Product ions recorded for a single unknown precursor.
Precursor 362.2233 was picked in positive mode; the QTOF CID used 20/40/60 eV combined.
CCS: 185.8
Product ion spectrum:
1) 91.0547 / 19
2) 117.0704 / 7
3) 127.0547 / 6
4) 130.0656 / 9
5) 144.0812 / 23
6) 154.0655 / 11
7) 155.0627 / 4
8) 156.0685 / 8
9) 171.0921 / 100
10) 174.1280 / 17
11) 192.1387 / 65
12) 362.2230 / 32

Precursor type [M+H]+; M(neutral) = 362.2233 - 1.0073 = 361.2160 Da.
Formula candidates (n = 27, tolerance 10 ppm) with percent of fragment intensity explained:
C20H28FN3O2 -1.5 ppm, 100%
C23H27N3O +1.7 ppm, 98%
C16H24FN9 +6.0 ppm, 74%
C20H31N3OS -7.6 ppm, 98%
Equal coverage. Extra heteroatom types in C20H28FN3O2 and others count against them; C23H27N3O stands (+1.7 ppm, RDBE 12).
Interpretation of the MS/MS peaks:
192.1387 C12H18NO+, loss of C11H10N2
174.1280 C12H16N+, loss of C11H12N2O
171.0921 C11H11N2+, loss of C12H17NO
144.0812 C10H10N+, loss of C13H18N2O
91.0547 C7H7+, loss of C16H21N3O
Annotated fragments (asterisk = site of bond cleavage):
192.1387 *N1CCCC(CO)(c2ccccc2)C1
171.0921 *Cc1cn[nH]c1-c1cccc(C)c1
91.0547 *c1cccc(C)c1
The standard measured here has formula C23H27N3O and structure Cc1cccc(-c2[nH]ncc2CN2CCCC(CO)(c3ccccc3)C2)c1.
